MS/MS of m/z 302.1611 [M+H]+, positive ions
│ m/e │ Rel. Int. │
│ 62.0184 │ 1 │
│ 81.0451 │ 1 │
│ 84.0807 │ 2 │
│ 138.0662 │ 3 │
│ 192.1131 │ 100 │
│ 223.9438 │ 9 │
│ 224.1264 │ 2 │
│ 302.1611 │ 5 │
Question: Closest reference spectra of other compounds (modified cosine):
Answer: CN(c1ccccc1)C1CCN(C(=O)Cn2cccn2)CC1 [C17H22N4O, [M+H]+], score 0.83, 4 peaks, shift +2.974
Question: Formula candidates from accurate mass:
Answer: C15H19N5O2 (-0.2 ppm), C11H24FNO7 (+0.5 ppm), C15H27NOS2 (+1.4 ppm), C10H19F4N5O (+4.2 ppm); 12 CHNOPSFCl formulas within 5 ppm
Question: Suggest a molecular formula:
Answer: C15H19N5O2
Question: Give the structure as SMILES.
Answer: Cc1ccc(OC2CCCN(C(=O)Cn3cccn3)C2)nn1
Question: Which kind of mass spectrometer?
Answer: Orbitrap ID-X
Question: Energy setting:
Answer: 15% (normalized)
